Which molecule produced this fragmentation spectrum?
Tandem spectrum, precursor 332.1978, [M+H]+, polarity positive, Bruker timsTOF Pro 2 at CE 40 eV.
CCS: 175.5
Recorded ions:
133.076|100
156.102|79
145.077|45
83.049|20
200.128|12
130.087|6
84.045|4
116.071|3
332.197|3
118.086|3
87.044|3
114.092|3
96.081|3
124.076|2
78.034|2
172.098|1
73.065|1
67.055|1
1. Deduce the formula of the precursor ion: C18H26N3O3+
2. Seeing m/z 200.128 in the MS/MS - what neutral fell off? C8H8N2
3. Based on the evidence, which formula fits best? C18H25N3O3
4. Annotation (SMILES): COC(=O)CCN(Cc1c(C)nc2ccccn12)C1CCOCC1
